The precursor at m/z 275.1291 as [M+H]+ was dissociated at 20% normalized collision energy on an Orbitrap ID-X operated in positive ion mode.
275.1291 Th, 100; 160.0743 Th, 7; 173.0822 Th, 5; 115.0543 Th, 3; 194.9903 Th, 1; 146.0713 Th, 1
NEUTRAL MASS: 274.1218
CANDIDATE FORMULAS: C17H14N4 (-0.1 ppm), C14H23FS2 (-2.5 ppm), C10H20F2O6 (-3.5 ppm), C16H18O4 (+4.8 ppm); 12 CHNOPSFCl formulas within 5 ppm
FORMULA: C17H14N4
FRAGMENTS: 173.0822 C9H9N4+; 160.0743 C8H8N4+
SMILES: C(#Cc1ccccc1)CNc1ccc(-n2cncn2)cc1
